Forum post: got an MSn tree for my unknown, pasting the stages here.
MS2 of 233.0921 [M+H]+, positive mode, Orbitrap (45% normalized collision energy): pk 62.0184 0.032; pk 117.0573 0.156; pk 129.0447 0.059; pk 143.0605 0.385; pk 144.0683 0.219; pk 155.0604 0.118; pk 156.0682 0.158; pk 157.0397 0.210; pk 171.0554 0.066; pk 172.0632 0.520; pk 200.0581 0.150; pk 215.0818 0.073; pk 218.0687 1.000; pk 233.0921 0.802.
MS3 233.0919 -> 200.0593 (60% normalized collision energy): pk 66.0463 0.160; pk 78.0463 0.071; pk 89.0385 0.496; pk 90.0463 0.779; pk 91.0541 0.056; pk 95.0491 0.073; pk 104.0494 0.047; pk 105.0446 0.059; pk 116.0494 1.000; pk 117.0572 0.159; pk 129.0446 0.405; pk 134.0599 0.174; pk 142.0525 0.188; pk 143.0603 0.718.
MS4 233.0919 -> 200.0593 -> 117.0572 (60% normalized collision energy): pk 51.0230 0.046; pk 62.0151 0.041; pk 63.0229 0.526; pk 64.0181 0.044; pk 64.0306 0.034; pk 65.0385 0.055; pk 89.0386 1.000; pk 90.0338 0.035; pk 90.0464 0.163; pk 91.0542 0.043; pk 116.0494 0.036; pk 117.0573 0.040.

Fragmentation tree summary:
C12H13N2O3+ -(CH5O)-> C11H8N2O2+
What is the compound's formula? C12H12N2O3
Connectivity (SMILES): COc1ccc(C)cc1-n1ccc(C(=O)O)n1
